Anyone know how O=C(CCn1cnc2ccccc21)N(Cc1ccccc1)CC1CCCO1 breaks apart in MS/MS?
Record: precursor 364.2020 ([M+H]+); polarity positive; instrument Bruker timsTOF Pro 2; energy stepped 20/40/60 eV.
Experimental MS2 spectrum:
peak 67.054 I=2 C5H7+
peak 85.065 I=8 C5H9O+
peak 91.054 I=83 C7H7+
peak 246.149 I=35 C15H20NO2+
peak 364.202 I=100 C22H26N3O2+
CCS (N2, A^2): 184.0
